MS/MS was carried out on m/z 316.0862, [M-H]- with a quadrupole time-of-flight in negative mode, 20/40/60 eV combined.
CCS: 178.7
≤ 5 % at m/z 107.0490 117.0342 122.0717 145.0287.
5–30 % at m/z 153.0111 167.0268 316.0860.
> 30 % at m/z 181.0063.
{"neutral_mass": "317.0931", "precursor_ion": "C16H15ClN3O2-", "formula": "C16H16ClN3O2", "smiles": "CCc1ncc(NC(=O)C2COc3ccc(Cl)cc3C2)cn1"}
